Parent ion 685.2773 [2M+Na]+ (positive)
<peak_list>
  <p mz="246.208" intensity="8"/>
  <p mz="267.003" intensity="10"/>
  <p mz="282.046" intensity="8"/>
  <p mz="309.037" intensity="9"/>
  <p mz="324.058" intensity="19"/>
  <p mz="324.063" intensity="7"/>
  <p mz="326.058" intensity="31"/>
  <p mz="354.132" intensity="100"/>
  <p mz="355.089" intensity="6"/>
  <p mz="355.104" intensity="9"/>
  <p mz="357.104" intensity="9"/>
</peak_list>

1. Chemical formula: C16H18FN5O2
2. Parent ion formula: C32H36F2N10NaO4+
3. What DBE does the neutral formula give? 10
4. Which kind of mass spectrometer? Bruker timsTOF Pro 2
5. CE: 60 eV
6. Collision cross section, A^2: 238.5
